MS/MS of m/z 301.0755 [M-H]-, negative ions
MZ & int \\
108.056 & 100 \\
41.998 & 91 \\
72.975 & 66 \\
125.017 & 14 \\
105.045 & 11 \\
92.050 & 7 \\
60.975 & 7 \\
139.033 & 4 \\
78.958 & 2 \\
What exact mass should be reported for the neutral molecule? 302.0837
What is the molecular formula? C14H14N4O2S
MS2 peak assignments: 125.017 C5H5N2S-, 72.975 C2HOS-, 41.998 CNO-
Which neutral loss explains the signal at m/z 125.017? C9H8N2O2
Which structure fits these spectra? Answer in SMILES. Cc1ccc(SCC(=O)NC(=O)Nc2ccccc2)nn1
MS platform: Orbitrap ID-X
Energy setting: 60% (normalized)
